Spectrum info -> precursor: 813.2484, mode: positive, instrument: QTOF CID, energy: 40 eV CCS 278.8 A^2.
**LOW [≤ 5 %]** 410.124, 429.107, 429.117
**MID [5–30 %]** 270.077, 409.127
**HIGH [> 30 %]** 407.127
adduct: [2M+H]+
formula: C19H22N2O6S
precursor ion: C38H45N4O12S2+
smiles: CCN(CC)S(=O)(=O)c1cc(C(=O)Nc2ccc3c(c2)OCO3)ccc1OC
name: N-(1,3-dioxaindan-5-yl)-3-(diethylsulfamoyl)-4-methoxybenzamide
